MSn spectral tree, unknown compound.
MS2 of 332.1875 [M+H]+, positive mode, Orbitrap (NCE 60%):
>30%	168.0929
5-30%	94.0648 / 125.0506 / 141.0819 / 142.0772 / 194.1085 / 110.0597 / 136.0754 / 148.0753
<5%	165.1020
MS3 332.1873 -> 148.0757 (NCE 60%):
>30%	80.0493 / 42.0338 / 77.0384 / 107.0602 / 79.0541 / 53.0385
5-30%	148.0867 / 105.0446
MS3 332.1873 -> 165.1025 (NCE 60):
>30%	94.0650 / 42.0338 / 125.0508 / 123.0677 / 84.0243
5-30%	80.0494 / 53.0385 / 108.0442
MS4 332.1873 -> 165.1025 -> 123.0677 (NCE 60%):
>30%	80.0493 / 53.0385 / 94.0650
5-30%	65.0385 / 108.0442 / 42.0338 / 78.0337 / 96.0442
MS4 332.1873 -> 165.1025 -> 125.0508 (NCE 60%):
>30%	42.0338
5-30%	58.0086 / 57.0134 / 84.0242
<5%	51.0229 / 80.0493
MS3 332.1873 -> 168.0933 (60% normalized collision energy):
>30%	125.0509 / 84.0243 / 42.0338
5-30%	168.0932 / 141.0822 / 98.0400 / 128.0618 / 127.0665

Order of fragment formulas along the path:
C17H23FN5O+ -(C8H13FN4)-> C9H10NO+
C17H23FN5O+ -(C8H10FN3)-> C9H13N2O+ -(C2H4N)-> C7H9NO+
C17H23FN5O+ -(C9H12N2O)-> C8H11FN3+
- Formula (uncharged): C17H22FN5O
- Can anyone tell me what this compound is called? 4-{[4-(5-fluoro-2,6-dimethylpyrimidin-4-yl)piperazin-1-yl]methyl}-1-methyl-1,2-dihydropyridin-2-one
- Structural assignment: Cc1nc(C)c(F)c(N2CCN(Cc3ccn(C)c(=O)c3)CC2)n1
